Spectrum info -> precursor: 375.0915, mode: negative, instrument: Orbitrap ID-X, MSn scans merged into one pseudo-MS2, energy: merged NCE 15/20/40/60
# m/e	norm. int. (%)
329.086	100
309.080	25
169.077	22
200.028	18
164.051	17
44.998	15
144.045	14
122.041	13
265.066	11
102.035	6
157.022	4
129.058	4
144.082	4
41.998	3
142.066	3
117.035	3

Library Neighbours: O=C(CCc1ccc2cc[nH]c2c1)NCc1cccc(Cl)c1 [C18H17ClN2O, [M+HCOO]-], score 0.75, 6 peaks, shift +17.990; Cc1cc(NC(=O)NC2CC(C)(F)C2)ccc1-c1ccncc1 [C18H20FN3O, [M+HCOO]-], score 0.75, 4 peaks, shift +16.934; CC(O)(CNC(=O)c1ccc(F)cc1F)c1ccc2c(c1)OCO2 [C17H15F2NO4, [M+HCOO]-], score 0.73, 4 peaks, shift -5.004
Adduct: [M+HCOO]-
Candidate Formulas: C18H16ClFN2O (-0.7 ppm), C9H20FN4O4PS (+1.8 ppm), C10H14N6O7 (+2.7 ppm), C13H19ClN4O2S (+4.8 ppm), C19H11FN4O (+4.9 ppm); 38 CHNOPSFCl formulas within 5 ppm
Formula: C18H16ClFN2O
Rdbe: 11
Name: N-[(3-CHLORO-4-FLUOROPHENYL)METHYL]-3-(1H-INDOL-5-YL)PROPANAMIDE
Smiles: C(=O)(CCc1ccc2[nH]ccc2c1)NCc1ccc(F)c(Cl)c1
